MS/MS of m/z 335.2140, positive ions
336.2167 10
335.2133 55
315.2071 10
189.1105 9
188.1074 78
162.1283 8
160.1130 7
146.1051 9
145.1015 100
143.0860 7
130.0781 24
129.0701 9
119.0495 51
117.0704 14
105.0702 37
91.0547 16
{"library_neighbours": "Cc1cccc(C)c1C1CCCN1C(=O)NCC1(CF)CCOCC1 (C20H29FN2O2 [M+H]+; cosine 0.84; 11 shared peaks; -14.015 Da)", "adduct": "[M+H]+", "candidate_formulas": "C11H26N8O4 (-2.9 ppm), C19H27FN2O2 (+3.2 ppm), C14H27F5N2O (+7.1 ppm); 21 CHNOPSFCl formulas within 10 ppm", "formula": "C19H27FN2O2", "precursor_ion": "C19H28FN2O2+", "neutral_losses": "FH (hydrogen fluoride) to 315.2071", "smiles": "Cc1ccc(C2CCCN2C(=O)NCC2(CF)CCOCC2)cc1", "instrument": "Bruker timsTOF Pro 2", "collision_energy": "stepped 20/40/60 eV"}
